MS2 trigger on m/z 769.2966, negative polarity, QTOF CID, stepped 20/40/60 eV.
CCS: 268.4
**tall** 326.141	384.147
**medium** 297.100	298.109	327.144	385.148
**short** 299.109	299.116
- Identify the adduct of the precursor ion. [2M-H]-
- Deduce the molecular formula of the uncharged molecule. C21H23NO6
- Fragment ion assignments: 384.147 C21H22NO6-; 326.141 C19H20NO4-; 298.109 C17H16NO4-
- Inferred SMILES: CCOc1cc(C(=O)NC2CCCOc3ccccc32)ccc1OCC(=O)O
- Name: 2-{2-ethoxy-4-[(2,3,4,5-tetrahydro-1-benzoxepin-5-yl)carbamoyl]phenoxy}acetic acid
